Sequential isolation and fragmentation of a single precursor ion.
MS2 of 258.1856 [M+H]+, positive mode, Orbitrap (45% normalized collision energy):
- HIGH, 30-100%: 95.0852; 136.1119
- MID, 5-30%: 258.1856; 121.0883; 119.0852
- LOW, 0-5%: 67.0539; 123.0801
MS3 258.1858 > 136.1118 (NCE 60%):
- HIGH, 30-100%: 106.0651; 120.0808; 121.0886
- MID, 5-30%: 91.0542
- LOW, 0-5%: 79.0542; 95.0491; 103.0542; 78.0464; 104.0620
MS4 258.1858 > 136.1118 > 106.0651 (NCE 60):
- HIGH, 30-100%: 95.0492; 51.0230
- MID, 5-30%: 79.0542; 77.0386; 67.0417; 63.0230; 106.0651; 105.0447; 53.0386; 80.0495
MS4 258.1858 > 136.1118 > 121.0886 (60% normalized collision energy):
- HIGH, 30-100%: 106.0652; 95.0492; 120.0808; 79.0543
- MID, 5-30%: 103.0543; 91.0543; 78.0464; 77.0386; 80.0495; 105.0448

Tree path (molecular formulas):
C17H24NO+ -(C8H10O)-> C9H14N+ -(C2H6)-> C7H8N+
C17H24NO+ -(C8H10O)-> C9H14N+ -(CH3)-> C8H11N+
Chemical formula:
C17H23NO
Into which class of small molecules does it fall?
Prenol lipids / Monoterpenoids
Tentative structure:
Cc1cc(C)c(NC(=O)C2CC3CCC2C3)c(C)c1
